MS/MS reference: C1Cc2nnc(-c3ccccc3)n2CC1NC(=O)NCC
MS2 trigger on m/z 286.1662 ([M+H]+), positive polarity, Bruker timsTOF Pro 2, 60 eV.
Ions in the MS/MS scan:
major (over 30%): 104.050,159.080
moderate (5 to 30%): 198.103,77.039,172.088,119.061,146.072,196.088,241.109,78.034,158.072
